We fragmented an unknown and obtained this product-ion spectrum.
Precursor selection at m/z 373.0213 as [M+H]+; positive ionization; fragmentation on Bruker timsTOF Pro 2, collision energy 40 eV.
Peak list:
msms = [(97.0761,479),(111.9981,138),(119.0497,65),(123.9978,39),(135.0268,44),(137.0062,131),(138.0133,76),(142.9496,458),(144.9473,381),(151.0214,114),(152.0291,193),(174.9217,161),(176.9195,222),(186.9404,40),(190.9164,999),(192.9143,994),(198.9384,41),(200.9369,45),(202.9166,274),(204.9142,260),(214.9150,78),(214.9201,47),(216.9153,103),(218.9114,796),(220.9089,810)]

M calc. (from [M+H]+): 373.0213 - 1.0073 = 372.0140 Da
Elemental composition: C14H17BrN2O3S, -0.8 ppm, RDBE 7.
Assign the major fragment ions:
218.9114 C6H4BrO2S+, loss of C8H14N2O
202.9166 C6H4BrOS+, loss of C8H14N2O2
190.9164 C5H4BrOS+, loss of C9H14N2O2
142.9496 C5H4Br+, loss of C9H14N2O3S
97.0761 C5H9N2+, loss of C9H9BrO3S
Portions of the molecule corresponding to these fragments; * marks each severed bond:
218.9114 *c1ccc(Br)cc1S(*)(=O)=O
97.0761 *n1nc(C)cc1C
Our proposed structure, CCCOc1ccc(Br)cc1S(=O)(=O)n1nc(C)cc1C, matches the formula C14H17BrN2O3S.
